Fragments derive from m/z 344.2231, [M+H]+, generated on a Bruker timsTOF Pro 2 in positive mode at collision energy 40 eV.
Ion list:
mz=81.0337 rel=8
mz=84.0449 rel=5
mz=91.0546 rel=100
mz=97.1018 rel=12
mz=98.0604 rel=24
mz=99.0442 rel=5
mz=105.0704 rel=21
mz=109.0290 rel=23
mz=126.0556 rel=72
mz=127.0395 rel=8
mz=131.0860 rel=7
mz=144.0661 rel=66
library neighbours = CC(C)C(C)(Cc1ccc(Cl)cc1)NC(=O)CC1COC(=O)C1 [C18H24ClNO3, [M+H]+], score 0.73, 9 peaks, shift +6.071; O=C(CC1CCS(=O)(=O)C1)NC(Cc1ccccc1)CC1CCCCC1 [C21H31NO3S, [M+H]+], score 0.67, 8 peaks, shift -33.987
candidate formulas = C18H30FNO4 (-0.2 ppm), C21H29NO3 (+3.1 ppm), C16H27F2N5O (-7.4 ppm); 19 CHNOPSFCl formulas within 10 ppm
formula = C21H29NO3
fragments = 144.0661 C6H10NO3+, 126.0556 C6H8NO2+, 109.0290 C6H5O2+, 98.0604 C5H8NO+, 91.0546 C7H7+
smiles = c1ccc(CC(CC2CCCCC2)NC(=O)CC2COC(=O)C2)cc1
